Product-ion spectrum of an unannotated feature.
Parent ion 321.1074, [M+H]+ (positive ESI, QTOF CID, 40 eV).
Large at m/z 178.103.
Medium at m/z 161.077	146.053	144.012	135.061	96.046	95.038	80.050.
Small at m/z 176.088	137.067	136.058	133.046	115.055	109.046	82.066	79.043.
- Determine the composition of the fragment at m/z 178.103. C11H13FN+
- Neutral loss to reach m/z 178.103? C5H5NO2S
- Proposed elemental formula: C16H17FN2O2S
- Give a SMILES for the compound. CC1CC(c2ccc(F)cc2)CN1S(=O)(=O)c1cccnc1
- State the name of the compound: 3-{[4-(4-fluorophenyl)-2-methylpyrrolidin-1-yl]sulfonyl}pyridine
